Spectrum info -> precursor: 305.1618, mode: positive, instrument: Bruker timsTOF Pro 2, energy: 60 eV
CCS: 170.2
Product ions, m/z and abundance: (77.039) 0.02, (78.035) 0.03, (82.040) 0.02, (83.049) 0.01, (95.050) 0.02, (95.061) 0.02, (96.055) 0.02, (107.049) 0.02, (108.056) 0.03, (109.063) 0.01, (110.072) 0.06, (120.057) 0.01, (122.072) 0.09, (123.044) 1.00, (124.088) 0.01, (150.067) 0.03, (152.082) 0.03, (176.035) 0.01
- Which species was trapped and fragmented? [M+H]+
- So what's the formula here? C15H20N4O3
- Can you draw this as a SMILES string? Cc1cc(C)c(C(=O)N(C)CC2OCCC2c2ncn[nH]2)o1
